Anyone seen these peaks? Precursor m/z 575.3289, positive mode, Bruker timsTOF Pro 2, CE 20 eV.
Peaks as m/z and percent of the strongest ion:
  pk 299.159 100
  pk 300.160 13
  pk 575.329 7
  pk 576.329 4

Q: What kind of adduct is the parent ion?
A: [2M+Na]+
Q: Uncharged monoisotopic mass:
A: 276.1699
Q: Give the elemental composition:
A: C13H20N6O
Q: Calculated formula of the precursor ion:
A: C26H40N12NaO2+
Q: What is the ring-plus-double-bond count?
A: 7
